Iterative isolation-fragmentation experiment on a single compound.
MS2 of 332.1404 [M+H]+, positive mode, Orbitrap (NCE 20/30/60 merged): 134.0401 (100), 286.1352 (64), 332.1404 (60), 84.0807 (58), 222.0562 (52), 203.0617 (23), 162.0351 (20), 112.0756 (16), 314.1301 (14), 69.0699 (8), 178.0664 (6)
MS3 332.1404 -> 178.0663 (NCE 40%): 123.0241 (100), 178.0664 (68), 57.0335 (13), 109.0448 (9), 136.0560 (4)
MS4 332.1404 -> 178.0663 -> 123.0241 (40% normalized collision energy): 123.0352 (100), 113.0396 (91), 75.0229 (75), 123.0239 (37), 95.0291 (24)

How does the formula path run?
C17H19FN3O3+ -(C7H10N2O2)-> C10H9FNO+ -(C3H5N)-> C7H4FO+
- Provide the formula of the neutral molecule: C17H18FN3O3
- Molecular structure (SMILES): Fc1ccccc1-c1nc(C(=O)NC2C(=O)NCCC2C)c(C)o1
